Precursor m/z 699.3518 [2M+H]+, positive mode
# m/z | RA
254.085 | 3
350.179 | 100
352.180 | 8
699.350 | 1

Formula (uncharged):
C19H27NO3S
What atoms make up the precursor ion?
C38H55N2O6S2+
Fragmentation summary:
350.179 C19H28NO3S+
Structural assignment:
CC1(NC(=O)c2ccc(S(=O)(=O)C3CCCC3)cc2)CCCCC1
What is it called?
4-(cyclopentanesulfonyl)-N-(1-methylcyclohexyl)benzamide
Which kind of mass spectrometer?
Bruker timsTOF Pro 2
Energy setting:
20 eV
CCS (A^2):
272.1
